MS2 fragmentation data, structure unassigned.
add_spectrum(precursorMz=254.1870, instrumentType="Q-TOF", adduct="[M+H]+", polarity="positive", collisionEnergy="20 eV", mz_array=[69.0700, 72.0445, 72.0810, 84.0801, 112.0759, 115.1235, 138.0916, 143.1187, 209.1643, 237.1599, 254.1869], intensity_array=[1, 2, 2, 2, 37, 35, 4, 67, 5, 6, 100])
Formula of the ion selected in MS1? C13H24N3O2+. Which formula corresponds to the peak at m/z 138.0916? C8H12NO+. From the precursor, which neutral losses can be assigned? H3N (ammonia) to 237.1599, CH3NO (formamide (or NH3 + CO)) to 209.1643. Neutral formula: C13H23N3O2. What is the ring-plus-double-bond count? 4. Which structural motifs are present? amide, lactam, primary amine, piperazine. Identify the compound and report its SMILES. C1(C(C)C)C(=O)NCCN1C(=O)C1CCC(N)C1.
